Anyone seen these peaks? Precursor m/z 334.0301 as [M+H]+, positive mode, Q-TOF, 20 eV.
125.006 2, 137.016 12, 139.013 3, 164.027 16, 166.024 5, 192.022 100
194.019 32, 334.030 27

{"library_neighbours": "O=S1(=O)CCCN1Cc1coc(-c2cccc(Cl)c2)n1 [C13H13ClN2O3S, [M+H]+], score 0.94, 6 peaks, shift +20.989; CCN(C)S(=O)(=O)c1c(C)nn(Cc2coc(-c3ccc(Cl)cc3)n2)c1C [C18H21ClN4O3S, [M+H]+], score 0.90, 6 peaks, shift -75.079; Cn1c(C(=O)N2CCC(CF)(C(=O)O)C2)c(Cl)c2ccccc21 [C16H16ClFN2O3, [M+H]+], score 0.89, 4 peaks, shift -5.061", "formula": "C16H12ClNO3S", "fragments": "192.022 C10H7ClNO+, 164.027 C9H7ClN+", "smiles": "O=S(=O)(Cc1coc(-c2cccc(Cl)c2)n1)c1ccccc1", "name": "4-[(benzenesulfonyl)methyl]-2-(3-chlorophenyl)-1,3-oxazole"}
